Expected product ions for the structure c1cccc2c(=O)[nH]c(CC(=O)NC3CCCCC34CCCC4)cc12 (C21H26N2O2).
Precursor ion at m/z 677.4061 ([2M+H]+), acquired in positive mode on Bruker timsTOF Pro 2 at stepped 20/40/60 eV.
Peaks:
intense (>30%):
339.207 [C21H27N2O2+]
moderate (5-30%):
158.061 [C10H8NO+]	203.082 [C11H11N2O2+]
faint (<5%):
186.056 [C11H8NO2+]
CCS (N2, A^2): 260.9
